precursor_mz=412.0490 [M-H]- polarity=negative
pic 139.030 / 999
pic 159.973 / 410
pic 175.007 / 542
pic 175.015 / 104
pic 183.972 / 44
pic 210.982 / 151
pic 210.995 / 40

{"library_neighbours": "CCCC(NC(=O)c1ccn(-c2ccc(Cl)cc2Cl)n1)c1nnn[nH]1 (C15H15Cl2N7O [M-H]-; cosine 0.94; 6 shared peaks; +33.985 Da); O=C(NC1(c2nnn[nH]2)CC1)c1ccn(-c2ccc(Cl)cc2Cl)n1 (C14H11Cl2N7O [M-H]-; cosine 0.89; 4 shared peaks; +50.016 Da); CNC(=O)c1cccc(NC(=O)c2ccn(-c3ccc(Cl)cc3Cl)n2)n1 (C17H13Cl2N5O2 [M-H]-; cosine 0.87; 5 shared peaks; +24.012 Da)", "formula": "C18H13Cl2N7O", "groups": "amide, benzene ring, pyrazole, aryl chloride", "smiles": "O=C(NC(c1ccccc1)c1nn[nH]n1)c1ccn(-c2ccc(Cl)cc2Cl)n1", "instrument": "Bruker timsTOF Pro 2", "collision_energy": "60 eV", "ccs": "206.6"}
